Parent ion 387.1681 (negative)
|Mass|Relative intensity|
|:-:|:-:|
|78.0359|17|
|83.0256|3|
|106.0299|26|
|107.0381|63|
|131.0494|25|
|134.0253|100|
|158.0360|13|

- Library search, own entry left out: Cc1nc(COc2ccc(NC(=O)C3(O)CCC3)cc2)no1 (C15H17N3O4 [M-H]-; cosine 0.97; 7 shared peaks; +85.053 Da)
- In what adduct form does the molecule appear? [M-H]-
- Possible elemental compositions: C19H24N4O5 (+1.8 ppm), C14H30FN2O7P (-5.4 ppm), C15H30ClFN2O6 (-5.8 ppm), C17H29F4O3P (-9.4 ppm), C15H28N6O2S2 (+9.9 ppm); 101 CHNOPSFCl formulas within 10 ppm
- Formula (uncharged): C19H24N4O5
- Peak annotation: 158.0360 C8H4N3O-; 134.0253 C7H4NO2-; 131.0494 C9H7O-; 106.0299 C6H4NO-; 83.0256 C3H3N2O-; 78.0359 C5H4N-
- Detected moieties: amide, benzene ring
- Suggested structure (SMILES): Cc1nc(COc2ccc(NC(=O)C(C)NC(=O)C3CCOCC3)cc2)no1
- Which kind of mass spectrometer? Bruker timsTOF Pro 2
- Energy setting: 60 eV
- Collision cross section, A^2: 209.1
